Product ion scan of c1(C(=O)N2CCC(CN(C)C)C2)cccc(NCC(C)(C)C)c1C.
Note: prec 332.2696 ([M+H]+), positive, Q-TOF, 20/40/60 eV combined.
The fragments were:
106.066 <12> [C7H8N+]
108.081 <6> [C7H10N+]
120.082 <14> [C8H10N+]
176.144 <20> [C12H18N+]
204.139 <100> [C13H18NO+]
332.271 <82> [C20H34N3O+]
